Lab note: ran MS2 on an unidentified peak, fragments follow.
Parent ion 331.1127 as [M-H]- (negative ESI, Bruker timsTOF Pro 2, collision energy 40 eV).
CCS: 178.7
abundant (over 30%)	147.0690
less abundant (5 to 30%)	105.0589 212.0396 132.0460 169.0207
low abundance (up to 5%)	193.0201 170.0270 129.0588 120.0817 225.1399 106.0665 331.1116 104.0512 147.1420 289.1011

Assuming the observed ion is [M-H]-, M is 331.1127 + 1.0073 = 332.1200 Da.
Accurate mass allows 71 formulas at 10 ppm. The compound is C17H20N2O3S (+1.5 ppm, 9 rings plus double bonds).
Interpretation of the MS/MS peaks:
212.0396 C9H10NO3S-, loss of C8H9N
169.0207 C7H7NO2S-, loss of C10H12NO
147.0690 C9H9NO-, loss of C8H10NO2S
132.0460 C8H6NO-, loss of C9H13NO2S
105.0589 C7H7N-, loss of C10H12NO3S
Pieces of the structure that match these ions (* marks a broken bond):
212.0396 *S(=O)(=O)c1ccc(C)c(NC(C)=O)c1
147.0690 *c1ccc(C)c(NC(C)=O)c1
Identified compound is N-{5-[(2,4-dimethylphenyl)sulfamoyl]-2-methylphenyl}acetamide; C17H20N2O3S; Cc1ccc(S(=O)(=O)Nc2ccc(C)cc2C)cc1NC(C)=O
